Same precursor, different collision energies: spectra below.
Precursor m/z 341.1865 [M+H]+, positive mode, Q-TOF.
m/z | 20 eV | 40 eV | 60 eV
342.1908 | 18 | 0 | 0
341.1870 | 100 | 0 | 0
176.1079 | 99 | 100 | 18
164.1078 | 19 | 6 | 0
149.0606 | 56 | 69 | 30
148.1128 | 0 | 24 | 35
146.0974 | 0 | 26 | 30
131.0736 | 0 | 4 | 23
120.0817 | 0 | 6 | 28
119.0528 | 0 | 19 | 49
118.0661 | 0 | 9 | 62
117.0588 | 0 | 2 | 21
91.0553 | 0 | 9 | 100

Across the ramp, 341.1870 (C20H25N2O3+) is the base peak at the low end and 91.0553 (C7H7+) at the high end.
fragments	176.1079 C11H14NO+, 164.1078 C10H14NO+, 149.0606 C9H9O2+, 148.1128 C10H14N+, 146.0974 C10H12N+, 131.0736 C9H9N+, 120.0817 C8H10N+, 118.0661 C8H8N+
formula	C20H24N2O3
name	2-(methoxymethyl)-N-{[2-(morpholin-4-yl)phenyl]methyl}benzamide
smiles	COCc1ccccc1C(=O)NCc1ccccc1N1CCOCC1
